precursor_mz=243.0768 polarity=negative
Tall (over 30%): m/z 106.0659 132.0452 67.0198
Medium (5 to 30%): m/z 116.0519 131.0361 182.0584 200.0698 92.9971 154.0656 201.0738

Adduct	[M-H]-
Neutral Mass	244.0848
Candidate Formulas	C7H13N6O2P (+1.3 ppm), C13H12N2O3 (-2.9 ppm), C6H17N2O6P (+6.8 ppm); 21 CHNOPSFCl formulas within 10 ppm
Formula	C13H12N2O3
Precursor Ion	C13H11N2O3-
Fragments	182.0584 C12H8NO-, 132.0452 C8H6NO-, 131.0361 C8H5NO-, 106.0659 C7H8N-, 67.0198 C4H3O-
Smiles	NC(=O)Cc1ccccc1NC(=O)c1ccoc1
Instrument	Bruker timsTOF Pro 2
Collision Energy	40 eV
Ccs	152.6
